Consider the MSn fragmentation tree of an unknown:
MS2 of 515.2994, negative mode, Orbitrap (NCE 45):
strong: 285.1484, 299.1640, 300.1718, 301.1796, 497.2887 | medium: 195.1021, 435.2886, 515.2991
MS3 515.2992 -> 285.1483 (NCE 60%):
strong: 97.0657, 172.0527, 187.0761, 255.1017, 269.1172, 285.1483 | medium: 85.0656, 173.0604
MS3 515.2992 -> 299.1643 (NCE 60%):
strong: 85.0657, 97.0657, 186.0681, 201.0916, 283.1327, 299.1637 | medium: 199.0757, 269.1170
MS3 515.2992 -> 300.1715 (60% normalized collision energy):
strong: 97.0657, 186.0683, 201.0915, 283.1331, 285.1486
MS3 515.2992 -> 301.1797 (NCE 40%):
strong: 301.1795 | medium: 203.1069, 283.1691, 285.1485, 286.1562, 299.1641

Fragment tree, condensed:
C30H43O7- -(C12H22O4)-> C18H21O3-
C30H43O7- -(C11H20O4)-> C19H23O3-
C30H43O7- -(C11H19O4)-> C19H24O3-
C30H43O7- -(C11H18O4)-> C19H25O3-
1. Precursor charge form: [M-H]-
2. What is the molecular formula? C30H44O7
3. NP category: Terpenoids > Triterpenoids > Lanostane, Tirucallane and Euphane triterpenoids
4. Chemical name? Ganoderic acid A
5. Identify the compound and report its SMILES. C1(O)CC2C(C)(C)C(=O)CCC2(C)C2=C1C1(C)C(O)CC(C(C)CC(=O)CC(C)C(=O)O)C1(C)CC2=O
6. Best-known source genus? Ganoderma
